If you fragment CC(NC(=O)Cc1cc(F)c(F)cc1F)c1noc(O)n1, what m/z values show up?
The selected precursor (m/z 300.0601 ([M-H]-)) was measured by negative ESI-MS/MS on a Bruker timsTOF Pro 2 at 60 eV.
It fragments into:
- 171.006,69 "C8H2F3O-"
- 168.029,10
- 167.019,9 "C8H3F2NO-"
- 152.031,26 "C8H4F2N-"
- 151.000,46 "C8HF2O-"
- 148.021,7 "C8H3FNO-"
- 145.028,56 "C7H4F3-"
- 128.046,100 "C4H6N3O2-"
- 125.021,58 "C7H3F2-"
- 123.010,5
- 123.004,21 "C7HF2-"
- 111.019,11 "C4H3N2O2-"
- 111.005,7 "C6HF2-"
- 105.015,59
- 102.999,9
- 85.009,21
